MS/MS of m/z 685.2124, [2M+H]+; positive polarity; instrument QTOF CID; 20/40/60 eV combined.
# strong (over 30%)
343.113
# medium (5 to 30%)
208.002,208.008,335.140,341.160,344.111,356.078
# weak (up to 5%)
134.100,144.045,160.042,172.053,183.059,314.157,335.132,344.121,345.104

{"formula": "C18H18N2O3S", "smiles": "O=c1ccc2cc(S(=O)(=O)NCCCc3ccccc3)ccc2[nH]1"}
